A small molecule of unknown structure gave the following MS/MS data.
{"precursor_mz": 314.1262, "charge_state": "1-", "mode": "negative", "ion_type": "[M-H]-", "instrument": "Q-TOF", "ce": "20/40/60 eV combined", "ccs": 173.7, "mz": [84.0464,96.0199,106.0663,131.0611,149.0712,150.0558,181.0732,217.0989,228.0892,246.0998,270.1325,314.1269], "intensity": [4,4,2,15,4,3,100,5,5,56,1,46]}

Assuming [M-H]-, what neutral mass results? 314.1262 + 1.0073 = 315.1335 Da.
A 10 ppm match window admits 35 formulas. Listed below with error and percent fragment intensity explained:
C15H17N5O3 +1.1 ppm, 99%
C10H18ClN9O +3.8 ppm, 99%
C13H22N3O4P -4.2 ppm, 99%
C9H18N9O2P +4.3 ppm, 100%
C14H22ClN3O3 -4.7 ppm, 97%
Tied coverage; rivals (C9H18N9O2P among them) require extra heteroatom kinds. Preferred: C15H17N5O3, +1.1 ppm, RDBE 10.
My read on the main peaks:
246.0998 C11H12N5O2-, loss of C4H4O
228.0892 C11H10N5O-, loss of C4H6O2
217.0989 C12H13N2O2-, loss of C3H3N3O
131.0611 C8H7N2-, loss of C7H9N3O3
96.0199 C3H2N3O-, loss of C12H14N2O2
Pieces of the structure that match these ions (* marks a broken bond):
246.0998 *N(C)c1ccccc1C(=O)NCc1n[nH]c(=O)[nH]1
217.0989 *NC(=O)c1ccccc1N(C)C(=O)C1CC1
96.0199 *Cc1n[nH]c(=O)[nH]1
In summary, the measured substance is CN(C(=O)C1CC1)c1ccccc1C(=O)NCc1n[nH]c(=O)[nH]1, of composition C15H17N5O3.
